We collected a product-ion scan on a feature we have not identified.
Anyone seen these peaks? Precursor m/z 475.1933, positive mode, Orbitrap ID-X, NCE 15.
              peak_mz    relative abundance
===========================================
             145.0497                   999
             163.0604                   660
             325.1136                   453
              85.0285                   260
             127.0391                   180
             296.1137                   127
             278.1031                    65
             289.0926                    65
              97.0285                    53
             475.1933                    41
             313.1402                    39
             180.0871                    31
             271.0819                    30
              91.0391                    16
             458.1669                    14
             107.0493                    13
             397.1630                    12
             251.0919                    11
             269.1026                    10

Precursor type [M+NH4]+; M(neutral) = 475.1933 - 18.0338 = 457.1595 Da.
Considering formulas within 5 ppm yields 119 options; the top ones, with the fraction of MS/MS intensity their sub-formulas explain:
C19H31ClF2NO5P -0.4 ppm, 95%
C17H27F3N3O6P +1.1 ppm, 93%
C16H24ClN9O5 +1.3 ppm, 100%
C15H24N9O6P +1.7 ppm, 100%
C20H27NO11 +2.3 ppm, 100%
Candidate C20H27NO11 preferred (+2.3 ppm, RDBE 8); candidates such as C16H24ClN9O5 achieve the same coverage only with more heteroatom kinds.
Identify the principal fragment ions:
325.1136 C12H21O10+, loss of C8H10N2O
296.1137 C14H18NO6+, loss of C6H13NO5
278.1031 C14H16NO5+, loss of C6H15NO6
163.0604 C6H11O5+, loss of C14H20N2O6
145.0497 C6H9O4+, loss of C14H22N2O7
127.0391 C6H7O3+, loss of C14H24N2O8
85.0285 C4H5O2+, loss of C16H26N2O9
Formula C20H27NO11 - structure N#CC(OC1OC(COC2OC(CO)C(O)C(O)C2O)C(O)C(O)C1O)c1ccccc1.
To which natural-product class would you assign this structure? Amino acids and Peptides > Amino acid glycosides
